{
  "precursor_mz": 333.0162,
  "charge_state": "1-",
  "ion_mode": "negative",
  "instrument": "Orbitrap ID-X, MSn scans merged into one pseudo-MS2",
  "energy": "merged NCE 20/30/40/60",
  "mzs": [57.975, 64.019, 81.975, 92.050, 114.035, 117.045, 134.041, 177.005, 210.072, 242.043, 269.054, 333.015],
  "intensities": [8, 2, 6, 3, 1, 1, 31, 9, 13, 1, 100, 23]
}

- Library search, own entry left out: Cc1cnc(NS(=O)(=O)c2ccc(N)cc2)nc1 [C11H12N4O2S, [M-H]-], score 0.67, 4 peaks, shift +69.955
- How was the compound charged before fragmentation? [M-H]-
- Neutral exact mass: 334.0246
- Identify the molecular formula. C15H11FN2O2S2
- Note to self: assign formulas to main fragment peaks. 81.975 C3NS-
- How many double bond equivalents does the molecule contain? 11
- Assigned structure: NS(=O)(=O)c1ccc(-c2sncc2-c2ccc(F)cc2)cc1
